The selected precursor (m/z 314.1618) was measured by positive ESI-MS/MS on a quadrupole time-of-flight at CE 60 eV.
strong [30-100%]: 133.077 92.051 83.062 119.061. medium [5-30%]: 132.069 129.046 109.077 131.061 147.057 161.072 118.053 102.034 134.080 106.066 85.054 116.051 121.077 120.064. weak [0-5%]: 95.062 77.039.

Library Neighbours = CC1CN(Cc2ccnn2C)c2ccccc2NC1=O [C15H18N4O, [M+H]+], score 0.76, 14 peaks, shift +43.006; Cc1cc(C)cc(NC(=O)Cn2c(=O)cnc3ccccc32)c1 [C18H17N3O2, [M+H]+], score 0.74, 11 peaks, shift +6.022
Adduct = [M+H]+
Candidate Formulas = C13H28FNO2S2 (-0.1 ppm), C16H19N5O2 (+2.1 ppm), C12H24FNO7 (+2.7 ppm), C14H24N3O3P (-3.2 ppm); 28 CHNOPSFCl formulas within 10 ppm
Formula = C16H19N5O2
Groups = amide, lactam, secondary amine, benzene ring, pyrazole
Smiles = c1cccc2c1N(C(=O)CNCCn1cc(C)cn1)CC(=O)N2
Name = 4-(2-{[2-(4-methyl-1H-pyrazol-1-yl)ethyl]amino}acetyl)-1,2,3,4-tetrahydroquinoxalin-2-one
